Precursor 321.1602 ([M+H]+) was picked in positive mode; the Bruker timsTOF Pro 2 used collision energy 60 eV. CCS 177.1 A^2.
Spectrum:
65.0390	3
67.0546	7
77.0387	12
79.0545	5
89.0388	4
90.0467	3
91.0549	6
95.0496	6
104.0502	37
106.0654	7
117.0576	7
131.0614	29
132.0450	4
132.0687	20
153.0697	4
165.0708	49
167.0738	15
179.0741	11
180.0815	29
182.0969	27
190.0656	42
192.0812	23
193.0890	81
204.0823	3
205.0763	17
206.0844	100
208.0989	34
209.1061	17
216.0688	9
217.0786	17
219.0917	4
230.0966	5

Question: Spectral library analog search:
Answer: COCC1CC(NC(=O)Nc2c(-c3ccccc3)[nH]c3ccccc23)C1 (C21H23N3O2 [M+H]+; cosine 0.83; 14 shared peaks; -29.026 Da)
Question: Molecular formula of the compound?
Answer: C20H20N2O2
Question: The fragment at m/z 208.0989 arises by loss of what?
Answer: C6H9O2
Question: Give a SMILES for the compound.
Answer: C1(C(O)C(=O)Nc2c(-c3ccccc3)[nH]c3ccccc23)CCC1
